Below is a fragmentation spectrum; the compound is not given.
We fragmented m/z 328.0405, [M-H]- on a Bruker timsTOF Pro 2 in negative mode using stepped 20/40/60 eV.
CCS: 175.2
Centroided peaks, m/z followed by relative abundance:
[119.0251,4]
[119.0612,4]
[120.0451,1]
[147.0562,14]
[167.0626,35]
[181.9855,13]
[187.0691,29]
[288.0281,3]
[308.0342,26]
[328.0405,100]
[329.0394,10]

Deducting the [M-H]- adduct from the precursor gives 328.0405 + 1.0073 = 329.0478 Da.
Elemental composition C13H13F2N3OS2 (+2.9 ppm, RDBE 8), picked from 84 formulas within 10 ppm.
Candidate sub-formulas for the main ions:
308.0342 C13H11FN3OS2-, loss of hydrogen fluoride (FH)
181.9855 C6H4N3S2-, loss of C7H8F2O
For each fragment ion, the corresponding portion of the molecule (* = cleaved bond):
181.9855 *Nc1nc(-c2ccsc2)ns1
ID: O=C(CC1CCCC1(F)F)Nc1nc(-c2ccsc2)ns1  FORMULA: C13H13F2N3OS2
